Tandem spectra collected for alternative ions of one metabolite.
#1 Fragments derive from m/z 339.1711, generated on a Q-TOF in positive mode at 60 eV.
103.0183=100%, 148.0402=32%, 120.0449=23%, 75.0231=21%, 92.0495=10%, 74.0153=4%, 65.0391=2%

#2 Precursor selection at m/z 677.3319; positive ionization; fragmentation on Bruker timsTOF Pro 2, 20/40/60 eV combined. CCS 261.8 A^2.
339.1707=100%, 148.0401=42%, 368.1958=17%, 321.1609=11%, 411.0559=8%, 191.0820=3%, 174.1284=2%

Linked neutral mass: 338.1638 from 339.1711 as [M+H]+, 338.1623 from 677.3319 as [2M+H]+
What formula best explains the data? C20H22N2O3
Which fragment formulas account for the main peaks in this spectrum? from the [2M+H]+ precursor, 339.1707 C20H23N2O3+, 321.1609 C20H21N2O2+, 148.0401 C8H6NO2+
Any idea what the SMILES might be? NC(=O)c1ccc(C(=O)N2CCC(c3ccccc3)C(CO)C2)cc1
